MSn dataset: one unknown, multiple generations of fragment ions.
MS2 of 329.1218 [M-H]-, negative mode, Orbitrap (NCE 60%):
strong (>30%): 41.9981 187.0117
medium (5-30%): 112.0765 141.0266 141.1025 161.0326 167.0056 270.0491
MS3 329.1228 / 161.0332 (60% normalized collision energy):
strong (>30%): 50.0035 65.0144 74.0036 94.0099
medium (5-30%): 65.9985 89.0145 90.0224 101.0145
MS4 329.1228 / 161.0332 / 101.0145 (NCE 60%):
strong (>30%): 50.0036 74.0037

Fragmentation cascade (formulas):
C14H16F3N4O2-, minus C8H12N2O2 gives C6H4F3N2-, minus F3H3 gives C6HN2-
- Formula: C14H17F3N4O2
- Putative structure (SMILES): CC(C)C1C(=O)NCCN1C(=O)Nc1ccc(C(F)(F)F)nc1
